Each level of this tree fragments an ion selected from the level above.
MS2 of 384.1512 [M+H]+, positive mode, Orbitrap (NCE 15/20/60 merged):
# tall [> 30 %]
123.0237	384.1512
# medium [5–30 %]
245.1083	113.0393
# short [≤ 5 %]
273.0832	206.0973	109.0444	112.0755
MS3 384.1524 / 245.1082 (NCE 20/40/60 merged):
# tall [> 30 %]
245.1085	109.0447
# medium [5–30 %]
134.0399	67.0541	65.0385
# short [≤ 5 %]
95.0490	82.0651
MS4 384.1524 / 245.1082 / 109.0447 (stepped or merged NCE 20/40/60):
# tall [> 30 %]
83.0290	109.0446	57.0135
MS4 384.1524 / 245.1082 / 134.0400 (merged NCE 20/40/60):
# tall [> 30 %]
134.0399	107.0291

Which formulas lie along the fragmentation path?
C21H20F2N3O2+, minus C7H6FNO gives C14H14FN2O+, minus C7H8N2O gives C7H6F+
C21H20F2N3O2+, minus C7H6FNO gives C14H14FN2O+, minus C6H9NO gives C8H5FN+
1. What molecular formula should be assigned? C21H19F2N3O2
2. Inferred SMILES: O=C(c1ccc(F)cc1)N1CCCC(c2nnc(Cc3ccc(F)cc3)o2)C1
